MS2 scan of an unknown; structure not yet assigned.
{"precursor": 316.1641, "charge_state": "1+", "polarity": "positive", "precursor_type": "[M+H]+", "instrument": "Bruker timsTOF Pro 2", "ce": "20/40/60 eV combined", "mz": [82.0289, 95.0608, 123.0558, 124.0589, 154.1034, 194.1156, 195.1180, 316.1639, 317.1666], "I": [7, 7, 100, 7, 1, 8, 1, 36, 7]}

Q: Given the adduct [M+H]+, what is the neutral mass? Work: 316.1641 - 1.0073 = 315.1568 Da.
Of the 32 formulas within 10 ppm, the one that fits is C15H20F3N3O (+3.1 ppm, RDBE 6).
Fragment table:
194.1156 C9H15F3N+, loss of C6H6N2O
123.0558 C6H7N2O+, loss of C9H14F3N
95.0608 C5H7N2+, loss of C10H14F3NO
82.0289 C4H4NO+, loss of C11H17F3N2
Candidate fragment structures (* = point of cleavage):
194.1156 *N1CCC(C(F)(F)F)C2(CCC2)C1
123.0558 *C(=O)c1nc(C)[nH]c1C
95.0608 *c1nc(C)[nH]c1C
In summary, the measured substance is Cc1nc(C(=O)N2CCC(C(F)(F)F)C3(CCC3)C2)c(C)[nH]1, of composition C15H20F3N3O.
